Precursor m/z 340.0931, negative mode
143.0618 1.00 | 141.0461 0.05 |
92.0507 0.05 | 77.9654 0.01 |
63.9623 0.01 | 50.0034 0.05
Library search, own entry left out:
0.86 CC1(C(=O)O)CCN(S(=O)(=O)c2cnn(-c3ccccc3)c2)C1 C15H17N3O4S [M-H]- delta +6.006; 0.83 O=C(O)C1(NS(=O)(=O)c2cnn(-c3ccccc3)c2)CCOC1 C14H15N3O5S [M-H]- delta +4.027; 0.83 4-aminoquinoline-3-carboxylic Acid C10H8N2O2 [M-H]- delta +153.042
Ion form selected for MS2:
[M-H]-
Elemental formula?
C15H17F2N3O2S
Report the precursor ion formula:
C15H16F2N3O2S-
Rings/DBs:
8
List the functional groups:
sulfonamide; benzene ring; pyrazole
Propose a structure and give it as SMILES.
O=S(=O)(NC1CCC(F)(F)CC1)c1cnn(-c2ccccc2)c1
Instrument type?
Orbitrap ID-X
Collision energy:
NCE 45%
